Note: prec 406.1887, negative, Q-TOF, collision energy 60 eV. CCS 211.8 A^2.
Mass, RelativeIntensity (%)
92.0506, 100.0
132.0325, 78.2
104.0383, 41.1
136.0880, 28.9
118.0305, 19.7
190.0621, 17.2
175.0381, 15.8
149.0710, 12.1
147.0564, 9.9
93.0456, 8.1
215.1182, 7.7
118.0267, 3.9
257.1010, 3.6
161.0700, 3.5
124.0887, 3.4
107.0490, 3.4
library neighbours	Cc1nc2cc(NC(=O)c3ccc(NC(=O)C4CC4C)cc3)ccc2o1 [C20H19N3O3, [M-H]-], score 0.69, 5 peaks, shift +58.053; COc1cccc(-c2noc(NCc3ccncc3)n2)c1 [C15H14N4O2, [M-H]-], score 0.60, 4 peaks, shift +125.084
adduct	[M-H]-
formula	C22H25N5O3
name	2-(4-{[3-(3-methoxyphenyl)-1,2,4-oxadiazol-5-yl]amino}piperidin-1-yl)-N-phenylacetamide
smiles	c1ccc(-c2noc(NC3CCN(CC(=O)Nc4ccccc4)CC3)n2)cc1OC
